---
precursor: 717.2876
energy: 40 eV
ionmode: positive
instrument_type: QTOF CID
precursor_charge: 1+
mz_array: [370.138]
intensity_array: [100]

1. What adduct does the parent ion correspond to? [2M+Na]+
2. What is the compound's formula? C17H21N3O5
